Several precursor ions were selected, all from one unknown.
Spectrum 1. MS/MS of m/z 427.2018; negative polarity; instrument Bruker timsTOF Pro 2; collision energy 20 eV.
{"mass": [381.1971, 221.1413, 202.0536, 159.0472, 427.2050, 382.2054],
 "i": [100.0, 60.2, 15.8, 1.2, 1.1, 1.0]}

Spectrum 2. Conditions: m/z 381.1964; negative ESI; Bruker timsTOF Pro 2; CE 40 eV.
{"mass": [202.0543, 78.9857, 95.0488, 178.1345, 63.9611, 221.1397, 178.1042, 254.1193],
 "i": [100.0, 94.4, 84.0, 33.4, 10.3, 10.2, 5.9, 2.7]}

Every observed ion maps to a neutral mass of 382.2036 from 427.2018 as [M+HCOO]-; 382.2037 from 381.1964 as [M-H]-.
- What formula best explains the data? C18H30N4O3S
- Which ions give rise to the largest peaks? from the [M+HCOO]- precursor, 381.1971 C18H29N4O3S-, 221.1413 C11H17N4O-, 202.0536 C8H12NO3S-
- Predicted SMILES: Cc1cc(NC(=O)NC2CCCCC2S(C)(=O)=O)nn1C1CCCCC1
